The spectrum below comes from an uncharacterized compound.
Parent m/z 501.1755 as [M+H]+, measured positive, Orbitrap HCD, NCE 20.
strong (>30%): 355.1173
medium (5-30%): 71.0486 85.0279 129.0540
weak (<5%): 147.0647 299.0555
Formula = C26H28O10
Np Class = Shikimates and Phenylpropanoids; Flavonoids; Flavonols
Smiles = CC(C)=CCc1c(O)cc(O)c2c(=O)c(OC3OC(C)C(O)C(O)C3O)c(-c3ccc(O)cc3)oc12
Name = Baohuoside II
Main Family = Berberidaceae
